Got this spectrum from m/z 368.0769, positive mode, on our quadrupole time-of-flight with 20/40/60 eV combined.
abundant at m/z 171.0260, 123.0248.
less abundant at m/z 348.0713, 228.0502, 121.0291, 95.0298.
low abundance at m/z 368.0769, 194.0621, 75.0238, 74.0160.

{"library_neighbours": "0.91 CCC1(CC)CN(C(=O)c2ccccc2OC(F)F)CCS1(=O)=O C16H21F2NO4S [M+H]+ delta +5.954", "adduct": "[M+H]+", "neutral_mass": "367.0690", "candidate_formulas": "C17H15F2NO4S (+1.7 ppm), C13H15F2NO9 (-5.1 ppm), C17H12F3NO5 (+7.8 ppm); 134 CHNOPSFCl formulas within 10 ppm", "formula": "C17H15F2NO4S", "fragments": "348.0713 C17H15FNO4S+", "smiles": "O=C(c1ccccc1OC(F)F)N1CCS(=O)(=O)c2ccccc2C1"}
